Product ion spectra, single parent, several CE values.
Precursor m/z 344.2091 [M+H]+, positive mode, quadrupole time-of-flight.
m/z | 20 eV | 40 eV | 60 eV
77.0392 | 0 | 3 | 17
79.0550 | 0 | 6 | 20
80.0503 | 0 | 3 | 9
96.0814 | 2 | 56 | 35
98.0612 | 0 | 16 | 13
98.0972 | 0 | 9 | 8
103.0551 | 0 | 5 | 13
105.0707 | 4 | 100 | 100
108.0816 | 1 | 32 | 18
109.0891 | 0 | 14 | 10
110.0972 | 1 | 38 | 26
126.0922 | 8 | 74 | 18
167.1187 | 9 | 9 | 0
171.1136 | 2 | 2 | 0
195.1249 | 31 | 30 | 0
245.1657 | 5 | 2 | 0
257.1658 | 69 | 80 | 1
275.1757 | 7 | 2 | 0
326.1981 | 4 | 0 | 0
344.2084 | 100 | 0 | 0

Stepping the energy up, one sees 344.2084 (C18H26N5O2+) lose its lead to 105.0707 (C8H9+).
Provide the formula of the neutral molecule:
C18H25N5O2
Predicted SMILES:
Cc1cccc(CNC(=O)CN2CCCC(O)(Cn3ccnn3)C2)c1
Annotated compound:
2-{3-hydroxy-3-[(1H-1,2,3-triazol-1-yl)methyl]piperidin-1-yl}-N-[(3-methylphenyl)methyl]acetamide
